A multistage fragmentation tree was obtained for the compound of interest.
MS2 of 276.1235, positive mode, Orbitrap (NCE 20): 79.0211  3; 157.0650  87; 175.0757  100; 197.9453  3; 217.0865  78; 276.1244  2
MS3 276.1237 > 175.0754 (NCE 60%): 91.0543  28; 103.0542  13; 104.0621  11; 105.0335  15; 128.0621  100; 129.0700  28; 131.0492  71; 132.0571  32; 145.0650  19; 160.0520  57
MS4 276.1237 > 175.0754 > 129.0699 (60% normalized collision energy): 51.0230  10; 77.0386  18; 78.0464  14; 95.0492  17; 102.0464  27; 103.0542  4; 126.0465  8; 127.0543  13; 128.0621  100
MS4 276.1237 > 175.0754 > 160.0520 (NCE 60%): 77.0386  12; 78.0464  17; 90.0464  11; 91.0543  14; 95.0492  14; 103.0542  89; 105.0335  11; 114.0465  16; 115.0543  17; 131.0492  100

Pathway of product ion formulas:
C15H18NO4+ -(C4H7NO2)-> C11H11O2+ -(CH2O2)-> C10H9+
C15H18NO4+ -(C4H7NO2)-> C11H11O2+ -(CH3)-> C10H8O2+
Which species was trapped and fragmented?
[M+NH4]+
Provide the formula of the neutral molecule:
C15H14O4
Based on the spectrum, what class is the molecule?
Benzenoids > Naphthalenes
Enter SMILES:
c1cccc2c(OC(C)=O)c(C)cc(OC(C)=O)c12
Record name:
Acetomenaphthone
